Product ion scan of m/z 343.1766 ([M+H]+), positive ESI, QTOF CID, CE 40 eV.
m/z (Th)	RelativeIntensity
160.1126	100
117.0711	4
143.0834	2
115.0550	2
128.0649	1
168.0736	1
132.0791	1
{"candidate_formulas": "C18H22N4O3 (+0.4 ppm), C10H26N6O5S (+2.3 ppm), C18H25ClF2N2 (+5.5 ppm), C13H28FN2O5P (-7.8 ppm), C14H28ClFN2O4 (-8.3 ppm); 48 CHNOPSFCl formulas within 10 ppm", "formula": "C18H22N4O3", "precursor_ion": "C18H23N4O3+", "groups": "amide, imide, tertiary amine, urea, benzene ring, pyrrolidine", "smiles": "CC(C(=O)N1CCC2(C1)NC(=O)NC2=O)N1CCc2ccccc2C1"}
